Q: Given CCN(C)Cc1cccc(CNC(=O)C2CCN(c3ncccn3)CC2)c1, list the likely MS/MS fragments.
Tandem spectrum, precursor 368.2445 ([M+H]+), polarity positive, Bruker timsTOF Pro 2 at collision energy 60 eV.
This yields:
major, above 30% of base peak:
105.070, 160.088
moderate, 5-30%:
77.039, 79.029, 79.055, 96.055, 103.055, 104.062, 108.056, 133.076, 134.072, 158.071, 162.103
minor, below 5%:
106.040, 118.066, 119.061
Ion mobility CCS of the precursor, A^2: 184.8
